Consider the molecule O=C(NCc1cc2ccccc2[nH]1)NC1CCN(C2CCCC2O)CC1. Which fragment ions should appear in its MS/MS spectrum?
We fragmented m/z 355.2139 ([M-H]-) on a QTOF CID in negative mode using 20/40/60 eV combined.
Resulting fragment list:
>30% | 145.077
5-30% | 116.050; 129.058; 355.215
Collision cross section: 183.3
